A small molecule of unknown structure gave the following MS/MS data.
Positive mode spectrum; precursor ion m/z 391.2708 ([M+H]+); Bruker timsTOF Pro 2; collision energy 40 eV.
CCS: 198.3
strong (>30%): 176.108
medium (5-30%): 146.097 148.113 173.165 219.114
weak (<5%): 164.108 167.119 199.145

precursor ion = C21H35N4O3+
formula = C21H34N4O3
smiles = CCC1CN(C(=O)NCc2ccccc2N2CCOCC2)CCN1CCOC
